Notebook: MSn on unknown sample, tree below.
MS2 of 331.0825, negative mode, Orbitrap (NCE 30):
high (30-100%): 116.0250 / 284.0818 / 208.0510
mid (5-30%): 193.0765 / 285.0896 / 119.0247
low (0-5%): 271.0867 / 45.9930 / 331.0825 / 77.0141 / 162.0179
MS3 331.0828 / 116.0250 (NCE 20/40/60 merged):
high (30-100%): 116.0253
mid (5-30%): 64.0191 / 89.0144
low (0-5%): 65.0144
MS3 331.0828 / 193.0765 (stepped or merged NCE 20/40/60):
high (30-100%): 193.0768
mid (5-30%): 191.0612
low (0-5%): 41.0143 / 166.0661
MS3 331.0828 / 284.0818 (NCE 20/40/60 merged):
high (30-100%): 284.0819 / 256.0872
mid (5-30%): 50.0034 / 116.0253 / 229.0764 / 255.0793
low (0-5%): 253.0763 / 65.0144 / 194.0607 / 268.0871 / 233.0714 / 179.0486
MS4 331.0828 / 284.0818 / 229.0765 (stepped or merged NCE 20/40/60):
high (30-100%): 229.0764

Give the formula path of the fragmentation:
C18H11N4O3-, minus C12H9NO3 gives C6H2N3-
C18H11N4O3-, minus HNO2 gives C18H10N3O-, minus C2HNO gives C16H9N2-
Adduct: [M-H]-
Formula: C18H12N4O3
Smiles: O=[N+]([O-])c1ccc(Nc2ccccc2-c2ccccc2)c2nonc12
Name: 10074-G5
